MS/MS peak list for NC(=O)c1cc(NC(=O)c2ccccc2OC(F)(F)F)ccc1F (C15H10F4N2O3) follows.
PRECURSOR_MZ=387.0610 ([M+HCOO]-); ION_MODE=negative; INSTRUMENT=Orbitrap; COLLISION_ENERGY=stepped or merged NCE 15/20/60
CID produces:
Intense (>30%) | 84.9901 341.0552
Moderate (5-30%) | 41.9981
Faint (<5%) | 179.0257
